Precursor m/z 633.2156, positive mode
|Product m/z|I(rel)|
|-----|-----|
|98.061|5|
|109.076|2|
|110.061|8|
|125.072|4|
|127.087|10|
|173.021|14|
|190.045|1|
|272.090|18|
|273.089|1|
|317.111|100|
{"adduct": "[2M+H]+", "neutral_mass": "316.1035", "formula": "C14H15F3N2O3", "fragments": "173.021 C8H4F3O+; 127.087 C6H11N2O+; 98.061 C5H8NO+", "groups": "amide; alcohol; benzene ring; piperidine; aryl fluoride", "smiles": "NC(=O)C1(O)CCN(C(=O)c2ccc(F)c(C(F)F)c2)CC1", "instrument": "Bruker timsTOF Pro 2", "collision_energy": "40 eV", "ccs": "229.7"}
